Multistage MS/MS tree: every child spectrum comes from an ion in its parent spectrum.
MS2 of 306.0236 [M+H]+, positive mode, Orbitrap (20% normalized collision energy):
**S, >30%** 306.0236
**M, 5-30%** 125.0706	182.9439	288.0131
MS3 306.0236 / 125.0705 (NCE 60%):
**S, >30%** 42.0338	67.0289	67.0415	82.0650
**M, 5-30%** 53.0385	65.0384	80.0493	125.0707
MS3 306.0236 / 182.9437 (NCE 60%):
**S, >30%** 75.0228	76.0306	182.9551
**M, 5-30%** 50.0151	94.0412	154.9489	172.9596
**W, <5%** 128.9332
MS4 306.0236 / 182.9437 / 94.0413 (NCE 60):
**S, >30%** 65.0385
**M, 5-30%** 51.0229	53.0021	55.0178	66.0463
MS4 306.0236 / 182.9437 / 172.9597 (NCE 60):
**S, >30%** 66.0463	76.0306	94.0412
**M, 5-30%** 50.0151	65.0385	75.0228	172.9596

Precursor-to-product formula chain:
C13H13BrN3O+, minus C6H9N3 gives C7H4BrO+
Provide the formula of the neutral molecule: C13H12BrN3O. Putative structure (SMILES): Cc1cc(C)nc(NC(=O)c2ccccc2Br)n1.
